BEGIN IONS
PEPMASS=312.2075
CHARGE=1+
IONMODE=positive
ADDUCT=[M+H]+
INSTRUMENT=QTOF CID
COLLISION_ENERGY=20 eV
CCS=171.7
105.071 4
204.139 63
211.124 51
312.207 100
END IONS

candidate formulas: C19H25N3O (+1.5 ppm), C12H30N3O4P (+9.1 ppm), C16H29N3OS (-9.4 ppm); 16 CHNOPSFCl formulas within 10 ppm
formula: C19H25N3O
smiles: Cc1cccc(NCc2ccccc2CN2CCC(O)CC2)n1
name: 1-[(2-{[(6-methylpyridin-2-yl)amino]methyl}phenyl)methyl]piperidin-4-ol
